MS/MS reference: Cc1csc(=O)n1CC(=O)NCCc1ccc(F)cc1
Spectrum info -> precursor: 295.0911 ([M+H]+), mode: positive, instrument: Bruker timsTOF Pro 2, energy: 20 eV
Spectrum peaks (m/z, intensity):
mz,intensity,formula
156.012,100,C6H6NO2S+
128.017,57,
158.009,7,
100.022,6,
130.013,3,
Ion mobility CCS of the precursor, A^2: 160.3
